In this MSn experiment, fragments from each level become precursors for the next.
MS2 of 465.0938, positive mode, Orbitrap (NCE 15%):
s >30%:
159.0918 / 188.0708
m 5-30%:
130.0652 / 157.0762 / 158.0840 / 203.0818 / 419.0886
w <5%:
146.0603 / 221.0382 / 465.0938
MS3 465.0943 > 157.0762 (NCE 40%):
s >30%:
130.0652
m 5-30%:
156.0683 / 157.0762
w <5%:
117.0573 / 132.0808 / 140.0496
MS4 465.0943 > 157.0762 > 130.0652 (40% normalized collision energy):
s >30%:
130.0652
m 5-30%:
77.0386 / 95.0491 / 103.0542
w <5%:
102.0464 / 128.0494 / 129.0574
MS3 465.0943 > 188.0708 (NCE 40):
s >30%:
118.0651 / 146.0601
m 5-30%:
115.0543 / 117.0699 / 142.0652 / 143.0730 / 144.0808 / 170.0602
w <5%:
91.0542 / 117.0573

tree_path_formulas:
C24H21N2O4S2+ -(C14H12O4S2)-> C10H9N2+ -(CHN)-> C9H8N+
C24H21N2O4S2+ -(C13H11NO2S2)-> C11H10NO2+
Q: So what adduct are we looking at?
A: [M+H]+
Q: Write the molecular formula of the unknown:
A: C24H20N2O4S2
Q: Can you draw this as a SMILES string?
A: Cc1ccc(C#Cc2ccc(S(=O)(=O)NC(Cc3c[nH]c4ccccc34)C(=O)O)s2)cc1
